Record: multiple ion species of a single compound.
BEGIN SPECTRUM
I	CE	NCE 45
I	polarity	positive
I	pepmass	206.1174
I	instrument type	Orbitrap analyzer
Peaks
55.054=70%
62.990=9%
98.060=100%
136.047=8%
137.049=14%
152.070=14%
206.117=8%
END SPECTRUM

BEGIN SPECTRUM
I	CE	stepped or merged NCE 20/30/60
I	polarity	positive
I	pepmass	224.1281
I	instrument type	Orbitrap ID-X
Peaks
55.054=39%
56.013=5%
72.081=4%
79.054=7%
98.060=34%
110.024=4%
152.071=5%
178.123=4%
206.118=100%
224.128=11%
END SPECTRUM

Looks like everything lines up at 223.1207 from 206.1174 as [M+H-H2O]+; 223.1208 from 224.1281 as [M+H]+ neutral.
Formula: C12H17NO3
Fragments: from the [M+H-H2O]+ precursor, 152.070 C8H10NO2+, 98.060 C5H8NO+, 55.054 C4H7+
Smiles: O=C(O)C1CC=CCC1C(=O)N1CCCC1
